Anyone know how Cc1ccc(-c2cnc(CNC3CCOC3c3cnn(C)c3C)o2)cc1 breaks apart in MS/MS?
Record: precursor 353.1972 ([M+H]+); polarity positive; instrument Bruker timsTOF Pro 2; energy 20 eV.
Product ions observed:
- s [>30%]: 172.0761; 335.1869
- m [5-30%]: 323.1872; 268.1451; 165.1027; 163.1105; 353.1968; 181.1216; 280.1453; 117.0701
- w [<5%]: 162.1028; 257.1276; 151.1097; 176.1175; 137.0710
Collision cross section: 190.7
